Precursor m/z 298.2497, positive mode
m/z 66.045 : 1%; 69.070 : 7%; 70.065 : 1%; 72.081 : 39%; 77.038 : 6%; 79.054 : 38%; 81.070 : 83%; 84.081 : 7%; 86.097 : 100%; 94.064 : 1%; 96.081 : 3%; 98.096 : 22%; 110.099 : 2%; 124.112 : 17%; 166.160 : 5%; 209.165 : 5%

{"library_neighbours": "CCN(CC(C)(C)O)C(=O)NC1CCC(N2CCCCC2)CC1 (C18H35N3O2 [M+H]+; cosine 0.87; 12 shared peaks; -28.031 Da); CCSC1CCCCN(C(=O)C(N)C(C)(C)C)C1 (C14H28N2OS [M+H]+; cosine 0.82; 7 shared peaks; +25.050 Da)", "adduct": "[M+H]+", "formula": "C16H31N3O2", "fragments": "124.112 C8H14N+; 98.096 C6H12N+; 86.097 C5H12N+; 84.081 C5H10N+; 81.070 C6H9+; 79.054 C6H7+; 72.081 C4H10N+; 69.070 C5H9+", "groups": "alcohol; tertiary amine; urea; piperidine", "smiles": "CC(C)(O)CNC(=O)NC1CCC(N2CCCCC2)CC1", "name": "3-(2-hydroxy-2-methylpropyl)-1-[4-(piperidin-1-yl)cyclohexyl]urea", "instrument": "Bruker timsTOF Pro 2", "collision_energy": "60 eV", "ccs": "174.4"}
